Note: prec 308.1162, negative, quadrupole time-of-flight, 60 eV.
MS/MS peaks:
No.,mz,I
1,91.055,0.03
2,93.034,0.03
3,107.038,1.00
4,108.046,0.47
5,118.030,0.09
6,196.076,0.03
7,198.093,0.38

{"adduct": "[M-H]-", "formula": "C16H15N5O2", "groups": "amide; benzene ring", "smiles": "Cc1ccc(Oc2ccccc2NC(=O)Cn2cnnn2)cc1"}
